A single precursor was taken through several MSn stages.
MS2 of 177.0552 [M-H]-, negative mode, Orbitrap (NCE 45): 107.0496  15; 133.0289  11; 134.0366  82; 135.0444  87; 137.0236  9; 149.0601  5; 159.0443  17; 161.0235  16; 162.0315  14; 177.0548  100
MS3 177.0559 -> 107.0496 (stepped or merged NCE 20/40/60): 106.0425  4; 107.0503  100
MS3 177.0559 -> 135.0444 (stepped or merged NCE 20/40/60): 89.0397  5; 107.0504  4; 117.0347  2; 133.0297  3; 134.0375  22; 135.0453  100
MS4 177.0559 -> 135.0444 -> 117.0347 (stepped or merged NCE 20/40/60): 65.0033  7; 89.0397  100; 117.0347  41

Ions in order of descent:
C10H9O3- -(C3H2O2)-> C7H7O-
C10H9O3- -(C2H2O)-> C8H7O2- -(H2O)-> C8H5O-
1. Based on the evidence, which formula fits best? C10H10O3
2. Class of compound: Phenylpropanoids and polyketides > Cinnamic acids and derivatives
3. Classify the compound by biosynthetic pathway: Shikimates and Phenylpropanoids / Phenylpropanoids (C6-C3) / Cinnamic acids and derivatives
4. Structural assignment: CC(=O)C=Cc1ccc(O)c(O)c1
5. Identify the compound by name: Osmundacetone
